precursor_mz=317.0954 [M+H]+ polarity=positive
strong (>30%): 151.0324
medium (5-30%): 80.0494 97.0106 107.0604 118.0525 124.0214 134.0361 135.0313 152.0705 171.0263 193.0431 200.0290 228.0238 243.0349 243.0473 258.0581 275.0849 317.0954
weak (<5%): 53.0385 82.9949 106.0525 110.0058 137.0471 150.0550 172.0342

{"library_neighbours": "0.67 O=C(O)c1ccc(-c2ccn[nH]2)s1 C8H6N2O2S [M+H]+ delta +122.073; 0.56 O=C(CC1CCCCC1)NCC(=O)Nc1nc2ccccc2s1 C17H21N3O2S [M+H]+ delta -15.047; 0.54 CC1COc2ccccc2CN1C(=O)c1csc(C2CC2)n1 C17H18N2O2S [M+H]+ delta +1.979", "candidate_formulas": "C16H16N2O3S (-0.1 ppm), C15H18ClFO4 (+1.1 ppm), C16H13F5O (-1.7 ppm), C9H16N8OS2 (-2.3 ppm), C9H13FN8O2S (+4.8 ppm); 33 CHNOPSFCl formulas within 5 ppm", "formula": "C16H16N2O3S", "fragments": "275.0849 C14H15N2O2S+; 243.0473 C14H11O2S+; 151.0324 C7H7N2S+", "neutral_losses": "C2H2O (ketene) to 275.0849", "rdbe": "10", "smiles": "c1(O)cc(C2CC(c3ccsc3)=NN2C(C)=O)ccc1OC", "instrument": "Orbitrap ID-X, MSn scans merged into one pseudo-MS2", "collision_energy": "merged NCE 20/30/40/60"}
